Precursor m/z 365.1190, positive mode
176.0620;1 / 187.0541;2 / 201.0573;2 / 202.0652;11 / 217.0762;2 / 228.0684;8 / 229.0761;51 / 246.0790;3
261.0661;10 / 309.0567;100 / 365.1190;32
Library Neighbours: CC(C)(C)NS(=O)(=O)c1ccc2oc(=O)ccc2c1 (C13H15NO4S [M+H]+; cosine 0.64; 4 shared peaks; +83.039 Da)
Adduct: [M+H]+
Neutral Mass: 364.1118
Candidate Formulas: C15H17FN6O2S (-0.1 ppm), C9H16F4N6O5 (-0.3 ppm), C12H21ClF4N4S (+1.6 ppm), C17H21ClN4OS (-2.0 ppm), C10H26ClN4O4PS (+4.5 ppm); 61 CHNOPSFCl formulas within 5 ppm
Formula: C15H17FN6O2S
Fragments: 309.0567 C11H10FN6O2S+; 228.0684 C11H7FN5+
Neutral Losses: C4H8 (butene) to 309.0567
Smiles: CC(C)(C)NS(=O)(=O)c1cncc(-c2cc(F)c3nc(N)nn3c2)c1
Instrument: Orbitrap ID-X
Collision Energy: NCE 20/45/60 merged
